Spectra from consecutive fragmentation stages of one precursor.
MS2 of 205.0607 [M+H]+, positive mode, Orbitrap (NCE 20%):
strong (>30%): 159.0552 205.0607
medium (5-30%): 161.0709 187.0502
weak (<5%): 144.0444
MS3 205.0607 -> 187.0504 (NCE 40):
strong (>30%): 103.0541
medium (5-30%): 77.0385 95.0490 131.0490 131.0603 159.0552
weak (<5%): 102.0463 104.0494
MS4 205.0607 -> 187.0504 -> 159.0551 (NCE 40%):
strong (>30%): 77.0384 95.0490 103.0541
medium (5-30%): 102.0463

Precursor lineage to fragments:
C10H9N2O3+ -(H2O)-> C10H7N2O2+ -(CO)-> C9H7N2O+
Formula	C10H8N2O3
Smiles	O=C(O)Cc1n[nH]c(=O)c2ccccc12
